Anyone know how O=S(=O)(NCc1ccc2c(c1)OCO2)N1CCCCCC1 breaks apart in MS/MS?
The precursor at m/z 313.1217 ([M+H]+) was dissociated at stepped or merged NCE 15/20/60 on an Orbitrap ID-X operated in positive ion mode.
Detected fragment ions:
mz | Abundance | assignment
79.0538 | 6 | C6H7+
80.0491 | 2 | 
95.0488 | 4 | C6H7O+
98.0960 | 4 | C6H12N+
105.0331 | 2 | C7H5O+
135.0437 | 100 | C8H7O2+
139.0321 | 5 | C6H7N2S+
183.0222 | 3 | C7H7N2O2S+
191.0848 | 40 | C7H15N2O2S+
229.0273 | 3 | C8H9N2O4S+
257.0593 | 11 | C10H13N2O4S+
313.1217 | 10 | C14H21N2O4S+
